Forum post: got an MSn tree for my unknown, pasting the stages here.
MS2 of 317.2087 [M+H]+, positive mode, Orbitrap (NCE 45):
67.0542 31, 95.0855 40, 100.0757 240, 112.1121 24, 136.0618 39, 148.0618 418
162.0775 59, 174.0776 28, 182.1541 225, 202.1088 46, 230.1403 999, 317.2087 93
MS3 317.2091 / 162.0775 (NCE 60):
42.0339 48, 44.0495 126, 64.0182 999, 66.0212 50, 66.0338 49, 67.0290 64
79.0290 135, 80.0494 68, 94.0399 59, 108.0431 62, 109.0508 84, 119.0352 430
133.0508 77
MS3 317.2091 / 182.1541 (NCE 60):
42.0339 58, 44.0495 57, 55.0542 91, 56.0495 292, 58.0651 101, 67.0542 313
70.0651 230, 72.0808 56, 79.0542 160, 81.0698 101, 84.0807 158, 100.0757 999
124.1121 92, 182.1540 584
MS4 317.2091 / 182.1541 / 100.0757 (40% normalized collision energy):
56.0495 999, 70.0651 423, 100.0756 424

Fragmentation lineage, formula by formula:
C16H25N6O+, minus C9H17NO gives C7H8N5+
C16H25N6O+, minus C5H5N5 gives C11H20NO+, minus C6H10 gives C5H10NO+
formula	C16H24N6O
smiles	c1nc(N2CCC(CCN3CCOCC3)CC2)c2cn[nH]c2n1
